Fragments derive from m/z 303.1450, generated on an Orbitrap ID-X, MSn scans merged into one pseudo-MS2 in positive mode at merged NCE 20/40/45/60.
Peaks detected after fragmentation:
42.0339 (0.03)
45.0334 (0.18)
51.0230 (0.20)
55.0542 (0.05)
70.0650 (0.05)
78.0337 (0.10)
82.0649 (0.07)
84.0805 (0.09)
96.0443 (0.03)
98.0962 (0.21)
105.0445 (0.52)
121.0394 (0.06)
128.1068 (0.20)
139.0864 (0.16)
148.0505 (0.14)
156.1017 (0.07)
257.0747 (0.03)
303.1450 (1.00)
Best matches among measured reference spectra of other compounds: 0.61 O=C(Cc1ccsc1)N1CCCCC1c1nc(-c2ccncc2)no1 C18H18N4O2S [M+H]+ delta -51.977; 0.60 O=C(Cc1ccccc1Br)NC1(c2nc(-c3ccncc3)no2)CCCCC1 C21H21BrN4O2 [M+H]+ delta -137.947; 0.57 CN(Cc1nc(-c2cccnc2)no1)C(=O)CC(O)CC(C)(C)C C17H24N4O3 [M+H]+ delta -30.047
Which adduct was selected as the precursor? [M+H]+
So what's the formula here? C15H18N4O3
Structural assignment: COCC(=O)N1CCCCC1c1nc(-c2cccnc2)no1
Which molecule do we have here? 2-METHOXY-1-{2-[3-(PYRIDIN-3-YL)-1,2,4-OXADIAZOL-5-YL]PIPERIDIN-1-YL}ETHAN-1-ONE
